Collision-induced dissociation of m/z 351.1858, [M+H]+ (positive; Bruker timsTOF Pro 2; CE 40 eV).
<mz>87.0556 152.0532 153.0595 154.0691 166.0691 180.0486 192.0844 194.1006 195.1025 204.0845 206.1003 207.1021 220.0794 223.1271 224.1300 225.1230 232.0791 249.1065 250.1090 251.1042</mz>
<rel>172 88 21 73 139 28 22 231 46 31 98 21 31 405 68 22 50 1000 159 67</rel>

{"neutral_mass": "350.1776", "precursor_ion": "C17H27N4O2S+", "fragments": "249.1065 C13H17N2OS+, 223.1271 C12H19N2S+, 206.1003 C12H16NS+, 194.1006 C11H16NS+, 166.0691 C9H12NS+, 154.0691 C8H12NS+, 152.0532 C8H10NS+, 87.0556 C3H7N2O+", "formula": "C17H26N4O2S", "rdbe": "7", "groups": "amide, urea, piperidine, thiazole", "smiles": "CC(=O)NCCNC(=O)N1CCCC(c2nc3c(s2)CCCC3)C1"}
